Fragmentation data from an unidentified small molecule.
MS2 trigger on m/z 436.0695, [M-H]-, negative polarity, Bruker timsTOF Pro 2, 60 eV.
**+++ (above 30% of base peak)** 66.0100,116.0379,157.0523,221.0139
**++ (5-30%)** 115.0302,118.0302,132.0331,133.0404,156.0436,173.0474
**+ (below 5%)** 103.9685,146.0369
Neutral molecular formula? C18H14F3N5O3S. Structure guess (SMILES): O=C(NCCc1ccc(C(F)(F)F)cc1)c1nc2n(n1)-c1ccccc1S(=O)(=O)N2.
